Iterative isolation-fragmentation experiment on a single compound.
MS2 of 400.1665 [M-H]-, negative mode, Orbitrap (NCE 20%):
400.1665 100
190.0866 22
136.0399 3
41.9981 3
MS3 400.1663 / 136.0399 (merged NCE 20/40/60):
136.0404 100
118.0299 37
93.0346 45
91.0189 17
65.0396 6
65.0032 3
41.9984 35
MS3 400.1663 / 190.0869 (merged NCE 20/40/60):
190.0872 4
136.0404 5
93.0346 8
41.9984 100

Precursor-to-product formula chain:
C24H22N3O3-, minus C17H16N2O gives C7H6NO2-
C24H22N3O3-, minus C13H10N2O gives C11H12NO2-
{"formula": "C24H23N3O3", "smiles": "O=C(Nc1ccc(CNC(=O)c2ccccc2OCC2CC2)cc1)c1ccncc1"}
